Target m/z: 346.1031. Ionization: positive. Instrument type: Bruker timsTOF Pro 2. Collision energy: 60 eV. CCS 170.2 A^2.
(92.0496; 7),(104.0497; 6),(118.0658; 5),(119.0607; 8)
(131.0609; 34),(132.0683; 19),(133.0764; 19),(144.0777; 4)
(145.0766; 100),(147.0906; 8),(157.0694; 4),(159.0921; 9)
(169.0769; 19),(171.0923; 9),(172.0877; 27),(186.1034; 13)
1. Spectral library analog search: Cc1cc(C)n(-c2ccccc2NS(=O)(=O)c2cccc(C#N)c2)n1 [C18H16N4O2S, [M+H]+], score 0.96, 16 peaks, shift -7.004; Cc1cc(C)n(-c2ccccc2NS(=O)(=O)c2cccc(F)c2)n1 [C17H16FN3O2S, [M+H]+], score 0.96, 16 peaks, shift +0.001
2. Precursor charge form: [M+H]+
3. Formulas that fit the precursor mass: C8H16F5N3O6 (-0.3 ppm), C17H16FN3O2S (+3.2 ppm), C9H12F5N7O2 (-4.2 ppm), C16H18ClF2NO3 (+4.3 ppm); 83 CHNOPSFCl formulas within 10 ppm
4. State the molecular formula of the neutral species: C17H16FN3O2S
5. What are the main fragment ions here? 159.0921 C10H11N2+, 92.0496 C6H6N+
6. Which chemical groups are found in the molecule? aniline nitrogen, sulfonamide, benzene ring, pyrazole, aryl fluoride
7. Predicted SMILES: c1ccc(F)c(S(=O)(=O)Nc2ccccc2-n2nc(C)cc2C)c1
